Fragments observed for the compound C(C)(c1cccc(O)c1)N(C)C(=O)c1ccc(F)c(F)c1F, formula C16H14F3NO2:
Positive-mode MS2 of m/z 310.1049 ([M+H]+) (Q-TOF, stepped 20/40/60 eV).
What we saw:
over 30%: m/z 121.065, 159.006, 190.048
5 to 30%: m/z 77.039, 91.054, 93.070, 103.054, 131.011
Collision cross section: 165.1
